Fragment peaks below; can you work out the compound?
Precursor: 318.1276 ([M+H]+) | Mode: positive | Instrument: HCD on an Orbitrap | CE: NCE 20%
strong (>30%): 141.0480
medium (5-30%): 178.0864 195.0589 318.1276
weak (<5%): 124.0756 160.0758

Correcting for [M+H]+, the parent compound comes out at 318.1276 - 1.0073 = 317.1203 Da.
For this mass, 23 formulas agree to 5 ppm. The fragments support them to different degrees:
C16H19N3O2S +1.7 ppm, 100%
C13H20FN3O3S -1.9 ppm, 100%
C15H21ClFNO3 +2.9 ppm, 99%
C14H21FNO4P +3.5 ppm, 91%
C11H20ClN7S +4.4 ppm, 79%
Equal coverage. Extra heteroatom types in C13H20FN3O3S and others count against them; C16H19N3O2S stands (+1.7 ppm, RDBE 9).
Consistent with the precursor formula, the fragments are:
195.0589 C9H11N2OS+, loss of C7H9NO
178.0864 C10H12NO2+, loss of C6H8N2S
141.0480 C6H9N2S+, loss of C10H11NO2
Portions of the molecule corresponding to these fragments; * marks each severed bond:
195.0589 *C(=O)CCSc1nc(C)cc(C)n1
178.0864 *CCC(=O)Nc1ccccc1OC
141.0480 *Sc1nc(C)cc(C)n1
Annotation: COc1ccccc1NC(=O)CCSc1nc(C)cc(C)n1, C16H19N3O2S
